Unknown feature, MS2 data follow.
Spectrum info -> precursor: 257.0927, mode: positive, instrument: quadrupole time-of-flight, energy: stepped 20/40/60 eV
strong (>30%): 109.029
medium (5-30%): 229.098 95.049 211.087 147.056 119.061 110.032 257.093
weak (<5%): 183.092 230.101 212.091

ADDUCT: [M+H]+
NEUTRAL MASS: 256.0848
FRAGMENTS: 229.098 C13H13N2O2+, 211.087 C13H11N2O+, 147.056 C8H7N2O+, 119.061 C7H7N2+, 109.029 C6H5O2+
FORMULA: C14H12N2O3
SMILES: O=C1CN(C(=O)c2ccc(C)o2)c2ccccc2N1
NAME: 4-(5-methylfuran-2-carbonyl)-1,2,3,4-tetrahydroquinoxalin-2-one
